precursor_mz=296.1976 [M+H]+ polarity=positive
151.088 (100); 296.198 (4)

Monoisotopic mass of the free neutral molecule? 295.1896
Formula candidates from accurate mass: C15H25N3O3 (+2.5 ppm), C14H30ClNO3 (-3.7 ppm), C13H22FN7 (-5.9 ppm), C8H22FN9O2 (+7.7 ppm), C15H28ClF2N (+8.4 ppm); 14 CHNOPSFCl formulas within 10 ppm
Give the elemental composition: C15H25N3O3
Connectivity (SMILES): Cc1n[nH]c(C(C)C)c1C(=O)NCC(O)C1CCOCC1
Which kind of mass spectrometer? Bruker timsTOF Pro 2
CE: 20 eV
CCS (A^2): 175.8
